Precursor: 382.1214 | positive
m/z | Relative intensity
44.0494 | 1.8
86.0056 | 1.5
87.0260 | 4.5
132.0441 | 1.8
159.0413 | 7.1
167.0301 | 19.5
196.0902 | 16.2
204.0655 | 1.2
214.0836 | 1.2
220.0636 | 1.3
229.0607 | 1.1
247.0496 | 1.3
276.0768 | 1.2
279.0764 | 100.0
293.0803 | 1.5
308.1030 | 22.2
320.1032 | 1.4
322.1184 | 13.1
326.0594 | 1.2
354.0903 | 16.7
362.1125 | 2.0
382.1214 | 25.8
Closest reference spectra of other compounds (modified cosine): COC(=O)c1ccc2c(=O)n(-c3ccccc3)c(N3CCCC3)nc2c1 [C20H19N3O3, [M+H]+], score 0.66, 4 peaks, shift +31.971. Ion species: [M+H]+. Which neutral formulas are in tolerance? C20H19N3O3S (-1.5 ppm), C10H25FN3O7PS (+1.7 ppm), C12H18ClF2N7O3 (+3.5 ppm); 63 CHNOPSFCl formulas within 5 ppm. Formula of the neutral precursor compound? C20H19N3O3S. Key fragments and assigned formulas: 354.0903 C18H16N3O3S+; 322.1184 C18H16N3O3+; 308.1030 C17H14N3O3+; 279.0764 C16H11N2O3+; 87.0260 C4H7S+. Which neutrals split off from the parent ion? C2H4 (ethylene) to 354.0903. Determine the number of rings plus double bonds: 13. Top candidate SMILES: COC(=O)c1ccc2c(=O)n(-c3ccccc3)c(N3CCSCC3)nc2c1. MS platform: Orbitrap ID-X. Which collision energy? NCE 45.
